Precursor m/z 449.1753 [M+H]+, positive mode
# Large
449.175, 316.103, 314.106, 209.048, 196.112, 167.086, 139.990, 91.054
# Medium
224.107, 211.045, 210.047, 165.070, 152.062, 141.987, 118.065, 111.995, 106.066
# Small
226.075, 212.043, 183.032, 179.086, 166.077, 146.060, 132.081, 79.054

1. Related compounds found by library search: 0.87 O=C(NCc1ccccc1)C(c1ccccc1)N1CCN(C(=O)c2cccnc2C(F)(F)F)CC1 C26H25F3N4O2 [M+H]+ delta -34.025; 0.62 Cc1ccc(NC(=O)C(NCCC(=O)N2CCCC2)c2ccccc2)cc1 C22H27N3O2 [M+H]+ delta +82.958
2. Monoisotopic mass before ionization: 448.1666
3. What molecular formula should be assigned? C25H25ClN4O2
4. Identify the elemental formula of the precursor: C25H26ClN4O2+
5. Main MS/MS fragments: 314.106 C17H17ClN3O+; 224.107 C15H14NO+; 209.048 C10H10ClN2O+; 196.112 C14H14N+; 139.990 C6H3ClNO+; 118.065 C8H8N+; 106.066 C7H8N+; 91.054 C7H7+
6. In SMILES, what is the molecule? O=C(NCc1ccccc1)C(c1ccccc1)N1CCN(C(=O)c2ccncc2Cl)CC1
7. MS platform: Bruker timsTOF Pro 2
8. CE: stepped 20/40/60 eV
9. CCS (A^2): 212.8
